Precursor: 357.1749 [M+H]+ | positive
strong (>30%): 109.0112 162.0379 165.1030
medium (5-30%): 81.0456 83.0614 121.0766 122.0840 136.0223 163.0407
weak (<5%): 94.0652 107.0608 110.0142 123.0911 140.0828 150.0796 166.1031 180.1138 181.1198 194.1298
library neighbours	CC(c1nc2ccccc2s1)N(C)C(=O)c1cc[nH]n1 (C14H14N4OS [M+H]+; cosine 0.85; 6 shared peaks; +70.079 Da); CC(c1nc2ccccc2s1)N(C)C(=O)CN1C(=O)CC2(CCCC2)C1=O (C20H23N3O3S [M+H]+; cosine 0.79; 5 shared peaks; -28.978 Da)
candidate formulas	C15H27ClF2N2O3 (-0.6 ppm), C19H24N4OS (+1.5 ppm), C17H31Cl2FO2 (-2.5 ppm), C13H24ClF3N6 (-7.5 ppm), C18H23F3N2O2 (-9.9 ppm); 60 CHNOPSFCl formulas within 10 ppm
formula	C19H24N4OS
precursor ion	C19H25N4OS+
smiles	CC(c1nc2ccccc2s1)N(C)C(=O)c1cc(C(C)(C)C)nn1C
name	N-[1-(1,3-benzothiazol-2-yl)ethyl]-3-tert-butyl-N,1-dimethyl-1H-pyrazole-5-carboxamide
instrument	Bruker timsTOF Pro 2
collision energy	60 eV
ccs	189.3
